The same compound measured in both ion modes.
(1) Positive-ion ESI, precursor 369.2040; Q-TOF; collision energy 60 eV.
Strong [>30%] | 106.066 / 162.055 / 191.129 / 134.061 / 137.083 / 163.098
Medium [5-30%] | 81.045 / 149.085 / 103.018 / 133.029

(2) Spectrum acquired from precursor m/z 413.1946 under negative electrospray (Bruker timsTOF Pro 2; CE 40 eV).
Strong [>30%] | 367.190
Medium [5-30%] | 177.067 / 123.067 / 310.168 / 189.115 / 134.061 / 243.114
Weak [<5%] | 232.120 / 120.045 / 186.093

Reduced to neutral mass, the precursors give 368.1967 from 369.2040 as [M+H]+, 368.1964 from 413.1946 as [M+HCOO]-.
1. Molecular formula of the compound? C19H24N6O2
2. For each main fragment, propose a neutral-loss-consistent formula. from the [M+HCOO]- precursor, 367.190 C19H23N6O2-, 310.168 C17H20N5O-, 189.115 C10H13N4-, 177.067 C9H9N2O2-, 123.067 C5H7N4-
3. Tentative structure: CNC(=O)c1cccc(C(=O)NCC2CCCN2c2cc(NC)ncn2)c1
4. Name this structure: N1-methyl-N3-({1-[6-(methylamino)pyrimidin-4-yl]pyrrolidin-2-yl}methyl)benzene-1,3-dicarboxamide
